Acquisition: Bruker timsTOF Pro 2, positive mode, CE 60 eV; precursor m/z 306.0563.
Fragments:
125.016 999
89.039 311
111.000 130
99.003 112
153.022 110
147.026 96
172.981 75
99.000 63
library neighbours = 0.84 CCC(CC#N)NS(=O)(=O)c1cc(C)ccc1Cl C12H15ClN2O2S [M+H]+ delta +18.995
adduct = [M+H]+
candidate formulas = C12H16ClNO4S (+0.5 ppm), C10H18ClF2NOS2 (+1.3 ppm), C9H17ClFNO5S (-3.2 ppm), C13H9ClFN5O (+3.5 ppm), C8H20NO5PS2 (-9.9 ppm); 64 CHNOPSFCl formulas within 10 ppm
formula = C12H16ClNO4S
fragments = 172.981 C7H6ClOS+; 125.016 C7H6Cl+; 111.000 C6H4Cl+; 89.039 C7H5+
diagnostic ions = 125.016 = chlorobenzyl
rdbe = 5
smiles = Cc1ccc(Cl)c(S(=O)(=O)NC(C(=O)O)C(C)C)c1
